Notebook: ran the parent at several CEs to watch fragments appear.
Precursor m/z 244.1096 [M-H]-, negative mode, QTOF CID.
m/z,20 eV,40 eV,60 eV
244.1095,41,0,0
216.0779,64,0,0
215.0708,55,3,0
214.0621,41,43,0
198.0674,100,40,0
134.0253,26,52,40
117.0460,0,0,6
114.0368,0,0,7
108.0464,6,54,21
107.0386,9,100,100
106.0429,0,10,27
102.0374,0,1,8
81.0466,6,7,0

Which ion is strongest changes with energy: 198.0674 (C11H8N3O-) at the low end, 107.0386 (C6H5NO-) at the high end.
{"fragments": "216.0779 C11H10N3O2-; 215.0708 C11H9N3O2-; 214.0621 C11H8N3O2-; 198.0674 C11H8N3O-; 134.0253 C7H4NO2-; 108.0464 C6H6NO-; 107.0386 C6H5NO-; 106.0429 C5H4N3-", "formula": "C13H15N3O2", "name": "N-(2-ethoxyphenyl)-3-methyl-1H-pyrazole-5-carboxamide", "smiles": "CCOc1ccccc1NC(=O)c1cc(C)n[nH]1"}
